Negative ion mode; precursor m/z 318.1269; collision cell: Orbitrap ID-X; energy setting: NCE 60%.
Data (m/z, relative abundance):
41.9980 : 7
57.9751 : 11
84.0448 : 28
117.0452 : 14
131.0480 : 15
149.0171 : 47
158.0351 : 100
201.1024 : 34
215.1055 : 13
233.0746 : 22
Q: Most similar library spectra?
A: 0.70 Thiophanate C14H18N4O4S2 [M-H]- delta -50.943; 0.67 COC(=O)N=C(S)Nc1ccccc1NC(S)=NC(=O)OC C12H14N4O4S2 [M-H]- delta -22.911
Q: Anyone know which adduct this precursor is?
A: [M-H]-
Q: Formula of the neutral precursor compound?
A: C16H21N3O2S
Q: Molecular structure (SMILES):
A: CC(C)CC(=O)Nc1ccc(NC(=S)NC(=O)C2CC2)cc1
